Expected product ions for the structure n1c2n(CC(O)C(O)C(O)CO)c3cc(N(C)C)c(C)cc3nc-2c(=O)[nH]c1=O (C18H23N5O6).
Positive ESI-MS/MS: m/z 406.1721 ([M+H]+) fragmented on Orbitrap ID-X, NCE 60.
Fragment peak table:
  43.0178;9
  45.0335;7
  57.0334;15
  61.0283;8
  69.0334;19
  159.0916;7
  174.1027;100
  201.1136;28
  227.0928;7
  229.1086;12
  245.1036;21
  272.1146;59
